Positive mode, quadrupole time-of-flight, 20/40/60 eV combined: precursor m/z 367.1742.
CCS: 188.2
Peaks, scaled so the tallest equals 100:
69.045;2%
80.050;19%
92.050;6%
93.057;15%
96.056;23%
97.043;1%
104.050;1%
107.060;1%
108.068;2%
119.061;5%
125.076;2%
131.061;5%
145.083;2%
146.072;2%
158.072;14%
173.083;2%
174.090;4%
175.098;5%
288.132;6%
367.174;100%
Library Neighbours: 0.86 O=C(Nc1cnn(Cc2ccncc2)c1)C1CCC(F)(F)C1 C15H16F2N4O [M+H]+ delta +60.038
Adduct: [M+H]+
Neutral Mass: 366.1667
Candidate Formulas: C18H21F3N4O (+0.5 ppm), C17H25F3O5 (+4.1 ppm), C20H30O2S2 (-4.9 ppm), C18H26F4OS (+7.8 ppm); 66 CHNOPSFCl formulas within 10 ppm
Formula: C18H21F3N4O
Fragments: 96.056 C4H6N3+; 92.050 C6H6N+; 80.050 C5H6N+
Smiles: O=C(CC1CCC(C(F)(F)F)CC1)Nc1cnn(Cc2ccncc2)c1
Name: N-{1-[(pyridin-4-yl)methyl]-1H-pyrazol-4-yl}-2-[4-(trifluoromethyl)cyclohexyl]acetamide
